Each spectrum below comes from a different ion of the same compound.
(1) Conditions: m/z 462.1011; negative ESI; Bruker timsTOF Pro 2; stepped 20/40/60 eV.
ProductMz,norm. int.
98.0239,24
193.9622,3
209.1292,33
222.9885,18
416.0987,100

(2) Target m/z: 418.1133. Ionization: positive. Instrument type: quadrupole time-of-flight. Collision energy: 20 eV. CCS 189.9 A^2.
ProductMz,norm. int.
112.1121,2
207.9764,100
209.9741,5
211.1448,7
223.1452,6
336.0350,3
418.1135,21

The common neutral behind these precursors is 417.1029 from 462.1011 as [M+HCOO]-; 417.1060 from 418.1133 as [M+H]+.
{"formula": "C20H24BrN3O2", "fragments": "from the [M+HCOO]- precursor, 416.0987 C20H23BrN3O2-, 222.9885 C9H8BrN2-, 209.1292 C11H17N2O2-, 98.0239 C4H4NO2-", "smiles": "c1c(Br)ccc2[nH]c(CNC(=O)C3CC(=O)N(C4CCCCC4)C3)cc12"}
